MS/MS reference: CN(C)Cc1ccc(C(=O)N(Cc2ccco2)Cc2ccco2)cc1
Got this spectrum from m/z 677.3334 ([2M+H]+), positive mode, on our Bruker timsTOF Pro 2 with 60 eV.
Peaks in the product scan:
[(81.0339,34)(C5H5O+)  (91.0550,4)(C7H7+)  (119.0495,8)(C8H7O+)  (122.0245,100)(C6H4NO2+)  (157.0654,49)  (171.0832,9)  (176.0710,35)(C10H10NO2+)  (184.0767,10)(C12H10NO+)  (199.0770,27)(C13H11O2+)  (212.0716,14)(C13H10NO2+)  (294.1146,5)(C18H16NO3+)  (339.1688,8)(C20H23N2O3+)]
Collision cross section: 262.8
